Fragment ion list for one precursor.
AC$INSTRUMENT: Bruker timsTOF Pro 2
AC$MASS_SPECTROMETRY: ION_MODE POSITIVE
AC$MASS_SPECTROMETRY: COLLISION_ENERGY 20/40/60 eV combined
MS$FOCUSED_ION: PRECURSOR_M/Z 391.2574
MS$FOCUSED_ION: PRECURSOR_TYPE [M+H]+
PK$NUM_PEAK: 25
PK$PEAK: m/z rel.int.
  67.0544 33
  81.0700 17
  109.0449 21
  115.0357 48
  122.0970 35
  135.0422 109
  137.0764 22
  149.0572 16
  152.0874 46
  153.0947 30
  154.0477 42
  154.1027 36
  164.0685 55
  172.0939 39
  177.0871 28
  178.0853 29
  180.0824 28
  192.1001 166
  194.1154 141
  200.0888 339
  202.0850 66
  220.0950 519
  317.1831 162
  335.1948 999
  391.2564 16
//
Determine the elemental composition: C20H33F3N2O2. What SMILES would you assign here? C1N(C(=O)NCCC2CC(OC(C)(C)C)C2)CCC(C(F)(F)F)C12CCC2.
